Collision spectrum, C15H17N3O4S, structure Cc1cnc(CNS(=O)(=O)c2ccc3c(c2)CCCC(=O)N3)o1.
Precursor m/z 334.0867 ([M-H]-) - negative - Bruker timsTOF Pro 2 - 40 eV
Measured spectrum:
HIGH, > 30 %: 251.050 / 223.031 / 175.064 / 159.069 / 82.030
MID, 5–30 %: 160.077
LOW, ≤ 5 %: 205.020 / 147.032 / 131.038 / 77.965
Ion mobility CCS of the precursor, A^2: 178.6
